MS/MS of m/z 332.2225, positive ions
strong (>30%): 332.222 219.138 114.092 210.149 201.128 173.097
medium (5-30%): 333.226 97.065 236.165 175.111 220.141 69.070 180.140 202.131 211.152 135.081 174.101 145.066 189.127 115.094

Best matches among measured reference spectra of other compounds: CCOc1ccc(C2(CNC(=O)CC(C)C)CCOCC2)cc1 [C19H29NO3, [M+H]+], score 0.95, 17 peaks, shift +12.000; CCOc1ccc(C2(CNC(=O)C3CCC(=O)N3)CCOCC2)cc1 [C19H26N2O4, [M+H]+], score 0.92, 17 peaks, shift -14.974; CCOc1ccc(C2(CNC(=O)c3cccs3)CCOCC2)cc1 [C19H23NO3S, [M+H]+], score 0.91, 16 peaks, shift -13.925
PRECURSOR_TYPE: [M+H]+
What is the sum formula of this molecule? C20H29NO3
2D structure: CCOc1ccc(C2(CNC(=O)C3CCCC3)CCOCC2)cc1
Instrument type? Bruker timsTOF Pro 2
Energy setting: 20 eV
CCS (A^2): 185.7
